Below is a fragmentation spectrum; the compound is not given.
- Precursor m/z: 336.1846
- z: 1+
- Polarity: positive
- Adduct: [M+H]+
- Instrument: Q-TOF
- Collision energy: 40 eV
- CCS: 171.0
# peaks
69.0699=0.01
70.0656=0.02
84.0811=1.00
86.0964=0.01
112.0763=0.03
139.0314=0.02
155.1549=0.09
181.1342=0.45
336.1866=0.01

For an [M+H]+ ion, the uncharged species has mass 336.1846 - 1.0073 = 335.1773 Da.
28 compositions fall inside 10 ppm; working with C18H26ClN3O (+2.6 ppm; RDBE 7).
Diagnostic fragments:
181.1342 C10H17N2O+, loss of C8H10ClN
155.1549 C9H19N2+, loss of C9H8ClNO
112.0763 C6H10NO+, loss of C12H17ClN2
84.0811 C5H10N+, loss of C13H17ClN2O
Q: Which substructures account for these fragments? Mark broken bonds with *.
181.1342 *C(=O)N1CCC(CN2CCCC2)C1
155.1549 *N1CCC(CN2CCCC2)C1
112.0763 *CC1CCN(C(*)=O)C1
84.0811 *CN1CCCC1
Verdict: C(Cc1cccc(Cl)c1)NC(=O)N1CCC(CN2CCCC2)C1 (formula C18H26ClN3O).
